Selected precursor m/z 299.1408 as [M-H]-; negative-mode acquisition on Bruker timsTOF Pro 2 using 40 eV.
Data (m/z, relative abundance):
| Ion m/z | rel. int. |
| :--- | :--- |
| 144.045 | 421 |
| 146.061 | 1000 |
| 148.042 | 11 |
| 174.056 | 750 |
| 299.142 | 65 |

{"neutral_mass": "300.1474", "precursor_ion": "C17H19N2O3-", "fragments": "174.056 C10H8NO2-; 146.061 C9H8NO-; 144.045 C9H6NO-", "formula": "C17H20N2O3", "rdbe": "9", "groups": "amide; lactam; benzene ring", "smiles": "CC(NC(=O)C1CC=CCC1)c1ccc2c(c1)NC(=O)CO2"}
